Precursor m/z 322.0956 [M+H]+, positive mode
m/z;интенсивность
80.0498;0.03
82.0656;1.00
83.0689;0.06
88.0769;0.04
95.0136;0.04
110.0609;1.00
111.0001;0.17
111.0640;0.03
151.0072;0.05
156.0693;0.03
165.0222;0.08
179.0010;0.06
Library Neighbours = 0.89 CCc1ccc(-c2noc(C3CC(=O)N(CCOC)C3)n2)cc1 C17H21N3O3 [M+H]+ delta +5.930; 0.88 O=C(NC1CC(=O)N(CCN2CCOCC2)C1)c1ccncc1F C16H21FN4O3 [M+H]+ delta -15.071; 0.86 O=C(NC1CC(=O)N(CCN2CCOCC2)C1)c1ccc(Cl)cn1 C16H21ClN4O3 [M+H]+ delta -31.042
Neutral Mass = 321.0880
Formula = C15H16ClN3O3
Fragments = 111.0001 C6H4Cl+, 110.0609 C6H8NO+, 82.0656 C5H8N+
Name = 4-[3-(2-chlorophenyl)-1,2,4-oxadiazol-5-yl]-1-(2-methoxyethyl)pyrrolidin-2-one
Smiles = COCCN1CC(c2nc(-c3ccccc3Cl)no2)CC1=O
Instrument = Bruker timsTOF Pro 2
Collision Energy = 60 eV
Ccs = 171.1
